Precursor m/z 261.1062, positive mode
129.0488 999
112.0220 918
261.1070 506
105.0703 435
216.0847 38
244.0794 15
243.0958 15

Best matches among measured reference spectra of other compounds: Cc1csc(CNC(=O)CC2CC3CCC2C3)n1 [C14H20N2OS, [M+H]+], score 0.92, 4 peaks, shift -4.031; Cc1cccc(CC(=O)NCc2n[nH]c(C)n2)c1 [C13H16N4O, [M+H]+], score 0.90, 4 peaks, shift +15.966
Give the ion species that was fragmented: [M+H]+
Mass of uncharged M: 260.0983
Formula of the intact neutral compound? C14H16N2OS
Q: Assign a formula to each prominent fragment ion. 129.0488 C5H9N2S+; 112.0220 C5H6NS+; 105.0703 C8H9+
Top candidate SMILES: Cc1ccc(CC(=O)NCc2nc(C)cs2)cc1
Name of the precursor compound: N-[(4-methyl-1,3-thiazol-2-yl)methyl]-2-(4-methylphenyl)acetamide
Which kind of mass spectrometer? Bruker timsTOF Pro 2
Energy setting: 20 eV
Collision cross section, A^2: 162.1
